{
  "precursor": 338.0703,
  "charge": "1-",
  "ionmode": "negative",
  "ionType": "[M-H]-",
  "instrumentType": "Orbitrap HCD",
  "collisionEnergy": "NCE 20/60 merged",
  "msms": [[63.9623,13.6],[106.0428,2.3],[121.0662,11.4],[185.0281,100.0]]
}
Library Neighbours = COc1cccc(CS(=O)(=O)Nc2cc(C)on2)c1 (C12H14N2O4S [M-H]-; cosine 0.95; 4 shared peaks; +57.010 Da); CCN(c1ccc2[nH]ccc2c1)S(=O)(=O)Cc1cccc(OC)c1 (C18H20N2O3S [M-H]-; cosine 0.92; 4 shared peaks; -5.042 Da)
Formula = C15H17NO6S
Precursor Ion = C15H16NO6S-
Fragments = 185.0281 C8H9O3S-, 121.0662 C8H9O-, 63.9623 O2S-
Smiles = c1coc(CN(C)S(=O)(=O)c2ccc(OC)cc2CC(=O)O)c1
